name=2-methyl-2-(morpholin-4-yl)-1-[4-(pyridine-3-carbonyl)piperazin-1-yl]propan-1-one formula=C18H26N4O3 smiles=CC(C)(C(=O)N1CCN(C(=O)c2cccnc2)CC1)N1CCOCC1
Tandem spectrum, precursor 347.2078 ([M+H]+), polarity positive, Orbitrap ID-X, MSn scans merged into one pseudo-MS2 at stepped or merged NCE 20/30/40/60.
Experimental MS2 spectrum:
{41.0386, 2}, {42.0338, 11}, {44.0495, 5}, {56.0494, 4}, {68.0494, 3}, {69.0572, 4}, {84.0806, 27}, {128.1069, 100}, {130.0863, 2}, {213.1237, 2}, {347.2076, 6}
